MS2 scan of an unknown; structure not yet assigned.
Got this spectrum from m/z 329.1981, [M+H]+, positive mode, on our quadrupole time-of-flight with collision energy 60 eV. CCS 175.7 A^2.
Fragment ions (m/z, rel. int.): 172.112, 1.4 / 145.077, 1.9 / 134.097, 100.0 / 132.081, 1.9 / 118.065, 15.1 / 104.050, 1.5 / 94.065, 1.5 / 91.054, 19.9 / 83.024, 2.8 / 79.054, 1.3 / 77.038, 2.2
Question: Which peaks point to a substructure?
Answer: 91.054 = benzyl/tropylium, 77.038 = phenyl
Question: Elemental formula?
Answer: C18H24N4O2
Question: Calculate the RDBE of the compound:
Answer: 9
Question: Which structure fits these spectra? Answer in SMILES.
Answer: Cc1noc(C2CCCN(C(=O)C(c3ccccc3)N(C)C)C2)n1
